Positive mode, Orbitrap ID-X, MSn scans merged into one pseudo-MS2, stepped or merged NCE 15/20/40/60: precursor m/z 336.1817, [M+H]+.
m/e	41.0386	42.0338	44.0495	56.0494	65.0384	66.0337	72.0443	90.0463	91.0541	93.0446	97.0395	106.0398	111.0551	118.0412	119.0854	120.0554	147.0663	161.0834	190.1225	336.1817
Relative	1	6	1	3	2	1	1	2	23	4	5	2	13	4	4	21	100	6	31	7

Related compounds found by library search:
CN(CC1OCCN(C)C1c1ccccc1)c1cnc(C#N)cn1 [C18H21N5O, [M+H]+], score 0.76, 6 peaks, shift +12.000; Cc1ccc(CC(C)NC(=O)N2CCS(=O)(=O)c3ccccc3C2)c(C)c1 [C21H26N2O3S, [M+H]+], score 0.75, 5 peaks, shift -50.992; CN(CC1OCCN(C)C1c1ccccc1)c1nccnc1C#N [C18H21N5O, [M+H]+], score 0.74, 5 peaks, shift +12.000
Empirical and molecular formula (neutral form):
C19H21N5O
Notable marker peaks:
91.0541 = benzyl/tropylium
Unsaturation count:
12
2D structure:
c1(C(CC)C(=O)NCCn2ccnc2-c2ncccn2)ccccc1
